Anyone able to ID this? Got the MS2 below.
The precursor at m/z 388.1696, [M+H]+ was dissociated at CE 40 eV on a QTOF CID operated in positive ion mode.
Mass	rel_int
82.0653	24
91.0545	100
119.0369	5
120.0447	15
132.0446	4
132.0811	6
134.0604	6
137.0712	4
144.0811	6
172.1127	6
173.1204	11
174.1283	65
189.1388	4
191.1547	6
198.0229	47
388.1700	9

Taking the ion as [M+H]+, the neutral mass is 388.1696 - 1.0073 = 387.1623 Da.
Of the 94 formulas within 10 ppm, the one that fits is C20H25N3O3S (+1.7 ppm, RDBE 10).
Explained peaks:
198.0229 C8H8NO3S+, loss of C12H18N2
174.1283 C12H16N+, loss of C8H10N2O3S
120.0447 C7H6NO+, loss of C13H20N2O2S
91.0545 C7H7+, loss of C13H19N3O3S; benzyl/tropylium
82.0653 C5H8N+, loss of C15H18N2O3S
Taken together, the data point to CS(=O)(=O)Nc1ccccc1C(=O)NC1CCN(Cc2ccccc2)CC1 (C20H25N3O3S).
